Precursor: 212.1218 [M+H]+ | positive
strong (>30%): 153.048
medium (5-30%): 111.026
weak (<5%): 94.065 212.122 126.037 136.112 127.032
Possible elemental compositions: C10H17N3S (+1.0 ppm), C9H19ClFNO (+2.9 ppm), C8H19FNO2P (+3.7 ppm), C7H18FN3OS (-4.4 ppm). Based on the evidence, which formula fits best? C10H17N3S. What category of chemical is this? Organonitrogen compounds / Amines. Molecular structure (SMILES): CCCNC1CCc2nc(N)sc2C1. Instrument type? Orbitrap ID-X. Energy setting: 30% (normalized).
